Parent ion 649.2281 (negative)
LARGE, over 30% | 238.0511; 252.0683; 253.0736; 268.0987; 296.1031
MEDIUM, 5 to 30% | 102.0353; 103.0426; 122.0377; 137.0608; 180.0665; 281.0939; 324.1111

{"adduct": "[2M-H]-", "neutral_mass": "325.1175", "formula": "C16H15N5O3", "smiles": "COc1cc(OC)cc(C(=O)Nc2cccc(-c3nnn[nH]3)c2)c1", "instrument": "Bruker timsTOF Pro 2", "collision_energy": "60 eV", "ccs": "261.9"}
